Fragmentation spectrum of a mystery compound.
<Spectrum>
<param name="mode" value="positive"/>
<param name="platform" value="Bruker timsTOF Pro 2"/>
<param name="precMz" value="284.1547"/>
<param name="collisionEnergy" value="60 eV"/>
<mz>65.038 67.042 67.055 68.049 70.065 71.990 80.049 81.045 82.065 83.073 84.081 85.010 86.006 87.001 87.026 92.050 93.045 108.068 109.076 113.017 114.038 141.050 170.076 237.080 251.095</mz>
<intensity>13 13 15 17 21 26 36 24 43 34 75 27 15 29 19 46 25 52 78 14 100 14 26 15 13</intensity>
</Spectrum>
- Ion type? [M+H]+
- Identify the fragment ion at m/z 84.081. C5H10N+
- From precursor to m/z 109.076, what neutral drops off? C6H13N3OS
- Anyone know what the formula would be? C12H21N5OS
- What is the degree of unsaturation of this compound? 5
- Which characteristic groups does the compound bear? aniline nitrogen; urea; piperidine
- Structure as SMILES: CC(C)(C)c1nsc(NC2CCCN(C(N)=O)C2)n1
